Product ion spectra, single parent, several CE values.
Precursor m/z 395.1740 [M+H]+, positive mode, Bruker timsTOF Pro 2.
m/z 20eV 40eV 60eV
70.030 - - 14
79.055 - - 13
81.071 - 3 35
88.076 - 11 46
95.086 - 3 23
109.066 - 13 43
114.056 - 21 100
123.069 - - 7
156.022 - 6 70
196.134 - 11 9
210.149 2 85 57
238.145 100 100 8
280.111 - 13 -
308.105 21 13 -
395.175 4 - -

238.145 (C13H20NO3+) dominates at low energy and 114.056 (C5H8NO2+) at high energy.
fragments	308.105 C16H19ClNO3+, 280.111 C15H19ClNO2+, 238.145 C13H20NO3+, 210.149 C12H20NO2+, 196.134 C11H18NO2+, 156.022 C7H7ClNO+, 114.056 C5H8NO2+, 109.066 C7H9O+
formula	C20H27ClN2O4
smiles	COc1ccc(NC(=O)CC2(CC(=O)N3CCOCC3)CCCC2)cc1Cl
